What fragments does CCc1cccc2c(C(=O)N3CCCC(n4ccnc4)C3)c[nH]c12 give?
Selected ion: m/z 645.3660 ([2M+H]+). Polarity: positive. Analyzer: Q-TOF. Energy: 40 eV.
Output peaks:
DOMINANT (above 30% of base peak) at m/z 323.187.
INTERMEDIATE (5-30%) at m/z 84.082,172.077,255.150.
Collision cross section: 244.4
